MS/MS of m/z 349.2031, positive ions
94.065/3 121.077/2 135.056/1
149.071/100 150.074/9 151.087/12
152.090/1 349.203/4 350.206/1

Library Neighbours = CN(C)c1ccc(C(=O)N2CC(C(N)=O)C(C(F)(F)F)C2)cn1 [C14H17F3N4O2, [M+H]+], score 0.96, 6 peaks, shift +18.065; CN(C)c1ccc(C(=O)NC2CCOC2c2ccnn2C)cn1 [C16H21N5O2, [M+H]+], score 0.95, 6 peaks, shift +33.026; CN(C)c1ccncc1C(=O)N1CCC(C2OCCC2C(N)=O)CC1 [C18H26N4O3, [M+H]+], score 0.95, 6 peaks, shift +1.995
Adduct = [M+H]+
Candidate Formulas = C18H33FOS2 (+0.4 ppm), C21H24N4O (+2.3 ppm), C17H30ClFN2O2 (-6.2 ppm), C18H30F2O2S (+6.8 ppm), C15H28F4O4 (+9.9 ppm); 33 CHNOPSFCl formulas within 10 ppm
Formula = C21H24N4O
Precursor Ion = C21H25N4O+
Groups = amide, benzene ring, pyridine, indole, piperidine
Smiles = CN(C)c1ccc(C(=O)N2CCC(c3cc4ccccc4[nH]3)CC2)cn1
Instrument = Bruker timsTOF Pro 2
Collision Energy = 40 eV
Ccs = 177.8
